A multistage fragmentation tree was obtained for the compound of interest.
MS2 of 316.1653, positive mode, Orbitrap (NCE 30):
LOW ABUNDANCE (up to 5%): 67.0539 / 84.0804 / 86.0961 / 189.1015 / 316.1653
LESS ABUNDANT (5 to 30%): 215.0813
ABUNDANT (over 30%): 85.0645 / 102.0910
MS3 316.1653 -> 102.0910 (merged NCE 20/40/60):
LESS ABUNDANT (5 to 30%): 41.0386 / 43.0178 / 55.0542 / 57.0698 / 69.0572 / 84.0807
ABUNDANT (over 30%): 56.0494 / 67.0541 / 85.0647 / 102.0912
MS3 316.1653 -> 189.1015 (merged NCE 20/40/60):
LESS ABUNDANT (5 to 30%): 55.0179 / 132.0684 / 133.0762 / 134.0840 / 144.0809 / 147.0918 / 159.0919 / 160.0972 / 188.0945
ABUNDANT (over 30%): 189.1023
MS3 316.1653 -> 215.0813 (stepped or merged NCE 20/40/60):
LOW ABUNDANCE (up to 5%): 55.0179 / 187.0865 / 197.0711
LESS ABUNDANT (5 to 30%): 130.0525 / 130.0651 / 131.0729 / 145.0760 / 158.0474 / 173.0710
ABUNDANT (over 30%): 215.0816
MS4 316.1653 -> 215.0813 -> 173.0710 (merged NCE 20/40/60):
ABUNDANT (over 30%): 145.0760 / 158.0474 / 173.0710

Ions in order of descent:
C17H22N3O3+ -(C12H10N2O2)-> C5H12NO+
C17H22N3O3+ -(C6H9NO2)-> C11H13N2O+
C17H22N3O3+ -(C5H11NO)-> C12H11N2O2+ -(C2H2O)-> C10H9N2O+
Name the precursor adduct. [M+H]+
What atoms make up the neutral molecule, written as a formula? C17H21N3O3
Suggested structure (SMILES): O=C(NCC1CCCO1)Nc1cc2c3c(c1)CCN3C(=O)CC2
